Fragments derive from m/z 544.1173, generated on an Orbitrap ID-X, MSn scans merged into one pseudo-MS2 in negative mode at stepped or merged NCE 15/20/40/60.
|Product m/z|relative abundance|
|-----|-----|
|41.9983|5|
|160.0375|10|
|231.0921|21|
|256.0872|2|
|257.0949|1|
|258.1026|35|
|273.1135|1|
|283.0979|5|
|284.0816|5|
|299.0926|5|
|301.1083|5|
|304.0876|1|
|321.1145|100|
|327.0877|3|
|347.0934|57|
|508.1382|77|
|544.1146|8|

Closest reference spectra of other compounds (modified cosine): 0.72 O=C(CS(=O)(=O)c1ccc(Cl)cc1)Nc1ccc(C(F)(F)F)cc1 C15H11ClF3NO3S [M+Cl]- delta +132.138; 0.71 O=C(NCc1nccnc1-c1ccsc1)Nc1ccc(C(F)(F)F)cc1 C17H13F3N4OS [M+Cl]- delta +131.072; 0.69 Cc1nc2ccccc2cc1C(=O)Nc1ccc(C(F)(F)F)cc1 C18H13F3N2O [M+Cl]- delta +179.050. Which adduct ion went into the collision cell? [M+Cl]-. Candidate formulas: C26H19F4N5O2 (+0.8 ppm), C19H25F6NO8 (-1.1 ppm), C16H25F5N5O6P (+3.2 ppm), C22H34Cl2FN3OS2 (-5.0 ppm); 197 CHNOPSFCl formulas within 5 ppm. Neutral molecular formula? C26H19F4N5O2. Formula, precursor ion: C26H19ClF4N5O2-. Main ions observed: 508.1382 C26H18F4N5O2-; 283.0979 C18H11N4-; 258.1026 C17H12N3-; 231.0921 C16H11N2-; 160.0375 C7H5F3N-. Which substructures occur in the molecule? lactam, urea, benzene ring, imidazole, trifluoromethyl, aryl fluoride. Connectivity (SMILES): Cc1cnc(-c2ccc(-c3ccc(NC(=O)Nc4cccc(C(F)(F)F)c4)cc3F)c3c2C(=O)NC3)[nH]1.
